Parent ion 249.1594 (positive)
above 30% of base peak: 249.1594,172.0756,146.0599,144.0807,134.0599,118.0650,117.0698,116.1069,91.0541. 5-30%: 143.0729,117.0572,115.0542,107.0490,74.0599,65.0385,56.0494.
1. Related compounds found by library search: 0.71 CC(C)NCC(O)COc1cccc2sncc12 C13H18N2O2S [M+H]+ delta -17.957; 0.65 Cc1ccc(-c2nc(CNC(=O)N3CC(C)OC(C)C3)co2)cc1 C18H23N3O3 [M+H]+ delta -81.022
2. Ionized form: [M+H]+
3. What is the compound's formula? C14H20N2O2
4. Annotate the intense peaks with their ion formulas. 172.0756 C11H10NO+, 144.0807 C10H10N+, 116.1069 C6H14NO+
5. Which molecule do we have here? pindolol
6. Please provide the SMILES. C(Oc1cccc2[nH]ccc12)C(O)CNC(C)C
7. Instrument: Orbitrap ID-X, MSn scans merged into one pseudo-MS2
8. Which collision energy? NCE 20/30/40/60 merged
